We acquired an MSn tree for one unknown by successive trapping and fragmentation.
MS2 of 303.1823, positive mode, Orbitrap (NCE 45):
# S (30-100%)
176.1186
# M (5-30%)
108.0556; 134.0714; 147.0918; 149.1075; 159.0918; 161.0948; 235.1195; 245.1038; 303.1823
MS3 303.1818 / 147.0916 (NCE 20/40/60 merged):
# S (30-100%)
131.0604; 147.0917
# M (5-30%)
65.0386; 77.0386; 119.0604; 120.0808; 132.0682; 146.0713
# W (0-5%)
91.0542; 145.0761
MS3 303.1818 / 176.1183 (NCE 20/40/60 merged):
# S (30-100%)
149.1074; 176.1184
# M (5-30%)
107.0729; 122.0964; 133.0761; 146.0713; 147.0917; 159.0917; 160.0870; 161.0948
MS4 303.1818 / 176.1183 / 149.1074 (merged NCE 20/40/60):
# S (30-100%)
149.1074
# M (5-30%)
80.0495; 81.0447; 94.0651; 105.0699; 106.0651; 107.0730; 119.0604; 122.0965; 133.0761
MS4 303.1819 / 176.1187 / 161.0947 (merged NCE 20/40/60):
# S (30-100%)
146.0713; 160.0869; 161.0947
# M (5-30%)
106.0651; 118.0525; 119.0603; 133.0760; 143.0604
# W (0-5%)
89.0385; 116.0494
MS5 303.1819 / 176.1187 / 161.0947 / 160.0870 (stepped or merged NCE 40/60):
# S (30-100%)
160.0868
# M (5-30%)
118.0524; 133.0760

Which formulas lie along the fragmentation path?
C16H23N4O2+, minus C7H12N2O2 gives C9H11N2+
C16H23N4O2+, minus C6H9NO2 gives C10H14N3+, minus CHN gives C9H13N2+
C16H23N4O2+, minus C6H9NO2 gives C10H14N3+, minus CH3 gives C9H11N3+, minus H gives C9H10N3+
1. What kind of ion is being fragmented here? [M+H]+
2. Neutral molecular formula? C16H22N4O2
3. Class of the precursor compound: Organic acids and derivatives > Carboxylic acids and derivatives > Amino acids, peptides, and analogues
4. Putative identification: Aurantiamine
5. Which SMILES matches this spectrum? C=CC(C)(C)c1[nH]cnc1C=C1NC(=O)C(C(C)C)NC1=O
